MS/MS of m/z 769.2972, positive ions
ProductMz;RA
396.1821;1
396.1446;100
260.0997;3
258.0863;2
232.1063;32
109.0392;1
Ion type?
[2M+Na]+
What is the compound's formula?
C18H20FN5O3
Annotate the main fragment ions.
396.1446 C18H20FN5NaO3+
Predicted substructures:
amide, imide, tertiary amine, urea, benzene ring, piperidine, aryl fluoride
Inferred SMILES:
o1nc(-c2ccc(F)cc2)nc1C1CCCN(CC(=O)N2CCNC2=O)C1
Instrument:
Bruker timsTOF Pro 2
Collision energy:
60 eV
Collision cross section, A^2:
255.3
